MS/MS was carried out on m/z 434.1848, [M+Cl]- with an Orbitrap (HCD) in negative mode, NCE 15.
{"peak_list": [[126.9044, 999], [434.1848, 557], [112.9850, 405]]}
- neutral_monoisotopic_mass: 399.2158
- Elemental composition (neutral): C22H29N3O4
- Molecular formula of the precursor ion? C22H29ClN3O4-
